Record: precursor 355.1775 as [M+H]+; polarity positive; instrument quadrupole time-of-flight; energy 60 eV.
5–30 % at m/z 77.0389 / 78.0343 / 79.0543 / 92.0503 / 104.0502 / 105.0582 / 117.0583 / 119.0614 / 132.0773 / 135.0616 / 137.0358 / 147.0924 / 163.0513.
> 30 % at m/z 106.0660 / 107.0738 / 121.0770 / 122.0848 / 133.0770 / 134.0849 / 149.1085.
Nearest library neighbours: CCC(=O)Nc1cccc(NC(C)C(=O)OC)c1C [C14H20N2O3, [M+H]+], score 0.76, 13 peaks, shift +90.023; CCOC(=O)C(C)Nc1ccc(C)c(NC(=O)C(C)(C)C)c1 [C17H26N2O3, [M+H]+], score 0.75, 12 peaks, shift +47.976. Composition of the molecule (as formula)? C19H22N4O3. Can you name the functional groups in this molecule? amide; aniline nitrogen; benzene ring; pyridine. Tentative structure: Cc1ccc(NC(=O)C(C)C)cc1NCCn1c(=O)oc2cccnc21.
